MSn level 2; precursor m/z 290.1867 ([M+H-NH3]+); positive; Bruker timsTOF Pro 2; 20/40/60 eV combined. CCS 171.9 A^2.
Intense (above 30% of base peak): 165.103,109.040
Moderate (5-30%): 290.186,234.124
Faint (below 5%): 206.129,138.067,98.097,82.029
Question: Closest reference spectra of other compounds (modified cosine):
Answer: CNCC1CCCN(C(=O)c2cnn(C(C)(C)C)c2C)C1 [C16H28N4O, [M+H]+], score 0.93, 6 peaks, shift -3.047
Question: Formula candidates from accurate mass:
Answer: C16H26N4O2 (+1.3 ppm), C14H31N2O3P (-4.1 ppm), C9H23FN10O (+6.3 ppm), C13H30N4O2S (-9.7 ppm); 11 CHNOPSFCl formulas within 10 ppm
Question: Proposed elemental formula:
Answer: C16H26N4O2
Question: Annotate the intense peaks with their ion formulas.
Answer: 234.124 C12H16N3O2+; 165.103 C9H13N2O+; 109.040 C5H5N2O+
Question: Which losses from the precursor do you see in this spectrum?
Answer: C4H8 (butene) to 234.124
Question: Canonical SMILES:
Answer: Cc1c(C(=O)N(CC(N)=O)C2CCCC2)cnn1C(C)(C)C
